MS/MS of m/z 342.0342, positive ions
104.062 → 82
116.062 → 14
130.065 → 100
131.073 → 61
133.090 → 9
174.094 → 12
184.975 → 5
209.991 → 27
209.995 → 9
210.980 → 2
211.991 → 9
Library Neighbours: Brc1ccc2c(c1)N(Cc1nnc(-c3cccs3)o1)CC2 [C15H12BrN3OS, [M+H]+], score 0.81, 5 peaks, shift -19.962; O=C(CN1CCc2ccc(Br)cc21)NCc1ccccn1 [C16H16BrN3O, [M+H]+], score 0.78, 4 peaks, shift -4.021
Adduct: [M+H]+
Formula: C14H16BrNO4
Fragments: 133.090 C9H11N+; 131.073 C9H9N+; 116.062 C9H8+; 104.062 C8H8+
Smiles: COC(C)(C(=O)O)C(=O)N1CCc2c(Br)cccc2C1
Instrument: Bruker timsTOF Pro 2
Collision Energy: 60 eV
Ccs: 164.8
